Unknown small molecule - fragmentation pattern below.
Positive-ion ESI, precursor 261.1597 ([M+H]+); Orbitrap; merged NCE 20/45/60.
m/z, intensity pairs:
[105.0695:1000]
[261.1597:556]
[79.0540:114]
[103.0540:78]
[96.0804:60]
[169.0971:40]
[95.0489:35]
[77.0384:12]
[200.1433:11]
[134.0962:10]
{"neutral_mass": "260.1525", "formula": "C15H20N2O2", "rdbe": "7", "groups": "tertiary amine, carbamate, benzene ring, piperidine", "name": "fenspiride", "smiles": "O=C1NCC2(CCN(CCc3ccccc3)CC2)O1"}
